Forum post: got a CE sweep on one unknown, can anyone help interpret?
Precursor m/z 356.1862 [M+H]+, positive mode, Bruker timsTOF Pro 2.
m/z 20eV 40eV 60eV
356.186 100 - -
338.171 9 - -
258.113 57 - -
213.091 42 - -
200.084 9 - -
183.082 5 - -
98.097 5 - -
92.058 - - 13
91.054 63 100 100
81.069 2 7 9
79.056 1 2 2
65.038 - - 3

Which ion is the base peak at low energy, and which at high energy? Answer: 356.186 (C21H26NO4+) and 91.054 (C7H7+), respectively.
Exercise: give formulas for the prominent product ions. 258.113 C15H16NO3+, 213.091 C14H13O2+, 91.054 C7H7+
Formula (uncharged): C21H25NO4
State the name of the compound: 2-[4-(benzyloxy)phenoxy]-N-(4-hydroxycyclohexyl)acetamide
Identify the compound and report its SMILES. O=C(COc1ccc(OCc2ccccc2)cc1)NC1CCC(O)CC1
